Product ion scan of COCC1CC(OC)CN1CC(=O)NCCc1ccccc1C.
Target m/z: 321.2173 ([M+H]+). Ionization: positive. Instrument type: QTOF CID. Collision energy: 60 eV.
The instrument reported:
94.065|100 [C6H8N+];86.060|34 [C4H8NO+];96.081|33 [C6H10N+]
119.086|33 [C9H11+];71.049|30 [C4H7O+];158.118|27 [C8H16NO2+]
97.065|25 [C6H9O+];91.054|22 [C7H7+]
Ion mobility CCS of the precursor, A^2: 176.8
